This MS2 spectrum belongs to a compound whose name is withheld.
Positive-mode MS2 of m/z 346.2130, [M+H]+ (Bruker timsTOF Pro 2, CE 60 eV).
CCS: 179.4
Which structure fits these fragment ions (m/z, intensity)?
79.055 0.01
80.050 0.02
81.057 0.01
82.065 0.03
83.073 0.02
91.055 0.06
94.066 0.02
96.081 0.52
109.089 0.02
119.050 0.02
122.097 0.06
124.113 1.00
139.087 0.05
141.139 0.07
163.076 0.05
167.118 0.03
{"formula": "C19H27N3O3", "smiles": "O=C(NCCc1ccc2c(c1)OCCO2)NC1CCN2CCCCC12"}
